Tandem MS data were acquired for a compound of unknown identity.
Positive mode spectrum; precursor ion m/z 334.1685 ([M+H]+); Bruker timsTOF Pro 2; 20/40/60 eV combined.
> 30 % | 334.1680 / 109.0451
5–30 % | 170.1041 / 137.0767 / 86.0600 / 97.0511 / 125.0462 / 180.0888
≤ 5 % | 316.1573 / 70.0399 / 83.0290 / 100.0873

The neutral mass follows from [M+H]+ as 334.1685 - 1.0073 = 333.1612 Da.
Formula: C16H20FN5O2, +3.4 ppm, RDBE 9 (one of 35 candidates at 10 ppm).
Proposed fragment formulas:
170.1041 C6H12N5O+, loss of C10H9FO
137.0767 C9H10F+, loss of C7H11N5O2
109.0451 C7H6F+, loss of C9H15N5O2; fluorobenzyl
97.0511 C3H5N4+, loss of C13H16FNO2
86.0600 C4H8NO+, loss of C12H13FN4O
Verdict: c1cc(F)ccc1C(CC)C(=O)Nc1ncn(CC(=O)N(C)C)n1 (formula C16H20FN5O2).
